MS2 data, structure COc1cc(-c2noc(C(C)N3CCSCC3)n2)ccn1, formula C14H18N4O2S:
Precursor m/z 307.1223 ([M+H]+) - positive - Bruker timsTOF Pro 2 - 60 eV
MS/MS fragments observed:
| 102.0375 | 1.000 |
| 130.0689 | 0.476 |
| 74.0061 | 0.444 |
| 103.0294 | 0.422 |
| 135.0559 | 0.258 |
| 151.0502 | 0.142 |
| 92.0373 | 0.105 |
| 76.0186 | 0.098 |
Collision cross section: 177.7
